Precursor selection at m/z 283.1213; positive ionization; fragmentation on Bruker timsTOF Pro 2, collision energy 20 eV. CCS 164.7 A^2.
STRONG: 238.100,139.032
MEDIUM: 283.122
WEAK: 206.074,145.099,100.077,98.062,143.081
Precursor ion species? [M+H]+. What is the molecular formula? C14H19ClN2O2. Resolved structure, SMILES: Cc1ccc(CN2CC(OC)CC2C(N)=O)cc1Cl.
